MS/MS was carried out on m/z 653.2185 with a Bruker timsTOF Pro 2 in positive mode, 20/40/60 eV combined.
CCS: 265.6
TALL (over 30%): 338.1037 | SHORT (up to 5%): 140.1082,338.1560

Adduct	[2M+Na]+
Formula	C17H18ClN3O
Precursor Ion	C34H36Cl2N6NaO2+
Smiles	Clc1ccc(-n2cc(C(=O)N3CCC4(CCC4)C3)cn2)cc1
